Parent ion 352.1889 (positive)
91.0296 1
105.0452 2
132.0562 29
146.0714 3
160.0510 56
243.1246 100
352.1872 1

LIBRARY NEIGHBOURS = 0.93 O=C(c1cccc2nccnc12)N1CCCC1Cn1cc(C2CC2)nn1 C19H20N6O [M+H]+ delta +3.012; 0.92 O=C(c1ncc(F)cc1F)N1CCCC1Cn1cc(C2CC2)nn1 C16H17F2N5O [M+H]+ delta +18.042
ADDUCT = [M+H]+
CANDIDATE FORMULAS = C12H26ClF4N5 (+1.0 ppm), C18H21N7O (+2.5 ppm), C14H29N3O5S (-3.3 ppm), C20H30ClNS (+8.2 ppm); 39 CHNOPSFCl formulas within 10 ppm
FORMULA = C18H21N7O
FRAGMENTS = 243.1246 C13H15N4O+; 160.0510 C8H6N3O+; 132.0562 C7H6N3+
SMILES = Cn1cnc2cc(C(=O)N3CCCC3Cn3cc(C4CC4)nn3)cnc21
INSTRUMENT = Bruker timsTOF Pro 2
COLLISION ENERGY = 20/40/60 eV combined
CCS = 186.3
